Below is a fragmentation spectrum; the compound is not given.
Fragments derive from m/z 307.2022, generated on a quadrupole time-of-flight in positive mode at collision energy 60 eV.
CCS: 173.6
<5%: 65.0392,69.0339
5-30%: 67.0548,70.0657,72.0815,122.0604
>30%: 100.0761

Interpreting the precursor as [M+H]+ gives M = 307.2022 - 1.0073, i.e. 306.1949 Da.
Of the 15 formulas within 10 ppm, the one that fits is C17H26N2O3 (+1.9 ppm, RDBE 6).
MS2 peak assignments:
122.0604 C7H8NO+, loss of C10H19NO2
100.0761 C5H10NO+, loss of C12H17NO2; methylene-morpholinium
72.0815 C4H10N+, loss of C13H17NO3
70.0657 C4H8N+, loss of C13H19NO3
67.0548 C5H7+, loss of C12H20N2O3
Possible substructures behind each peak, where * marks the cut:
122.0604 *Cc1ncc(C2CC2)o1
100.0761 *CN1CCOCC1*
67.0548 *C1CCCC1*
Matched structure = 4-[(5-cyclopropyl-1,3-oxazol-2-yl)methyl]-3-(2-methoxycyclopentyl)morpholine, C17H26N2O3, N1(Cc2ncc(C3CC3)o2)CCOCC1C1CCCC1OC
